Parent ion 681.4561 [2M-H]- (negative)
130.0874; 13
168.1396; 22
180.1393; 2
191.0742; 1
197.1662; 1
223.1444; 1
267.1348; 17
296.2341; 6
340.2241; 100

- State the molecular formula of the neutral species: C17H31N3O4
- Exercise: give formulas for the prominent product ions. 340.2241 C17H30N3O4-, 296.2341 C16H30N3O2-, 267.1348 C13H19N2O4-, 168.1396 C10H18NO-, 130.0874 C6H12NO2-
- Output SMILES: CCN(CC)C(=O)N1CCCC(C(=O)NC(C(=O)O)C(C)(C)C)C1
- Instrument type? Bruker timsTOF Pro 2
- CE: 60 eV
- CCS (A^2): 260.8
